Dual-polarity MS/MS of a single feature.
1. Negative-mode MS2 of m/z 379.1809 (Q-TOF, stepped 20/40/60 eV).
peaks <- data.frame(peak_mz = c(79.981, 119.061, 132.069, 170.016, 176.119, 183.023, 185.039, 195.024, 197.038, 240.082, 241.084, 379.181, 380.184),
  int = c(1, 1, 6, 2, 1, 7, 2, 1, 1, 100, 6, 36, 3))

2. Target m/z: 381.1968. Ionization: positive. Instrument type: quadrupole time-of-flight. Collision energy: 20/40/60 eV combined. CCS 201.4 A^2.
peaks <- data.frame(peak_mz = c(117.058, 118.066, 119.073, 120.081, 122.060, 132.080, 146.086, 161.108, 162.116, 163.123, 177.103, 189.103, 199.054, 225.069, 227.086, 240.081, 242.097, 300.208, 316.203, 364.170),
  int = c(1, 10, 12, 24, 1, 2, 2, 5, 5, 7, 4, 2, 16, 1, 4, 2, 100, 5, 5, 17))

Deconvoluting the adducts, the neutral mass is 380.1882 from 379.1809 as [M-H]-; 380.1895 from 381.1968 as [M+H]+.
{"formula": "C18H28N4O3S", "fragments": "from the [M+H]+ precursor, 364.170 C18H26N3O3S+, 163.123 C10H15N2+, 120.081 C8H10N+, 119.073 C8H9N+, 118.066 C8H8N+", "smiles": "CC1(C)CCCC1NC(=O)N1CCN(c2ccc(S(N)(=O)=O)cc2)CC1", "name": "N-(2,2-dimethylcyclopentyl)-4-(4-sulfamoylphenyl)piperazine-1-carboxamide"}
